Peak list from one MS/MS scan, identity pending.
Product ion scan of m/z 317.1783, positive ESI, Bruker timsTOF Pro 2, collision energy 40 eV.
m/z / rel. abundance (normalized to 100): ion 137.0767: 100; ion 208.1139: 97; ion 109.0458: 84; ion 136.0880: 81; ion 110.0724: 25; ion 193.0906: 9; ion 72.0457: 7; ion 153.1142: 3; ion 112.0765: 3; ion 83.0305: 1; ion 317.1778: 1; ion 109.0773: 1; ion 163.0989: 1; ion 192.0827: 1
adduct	[M+H]+
formula	C17H21FN4O
smiles	Cc1ccc(NCCNC(=O)C(C)(C)c2ccccc2F)nn1
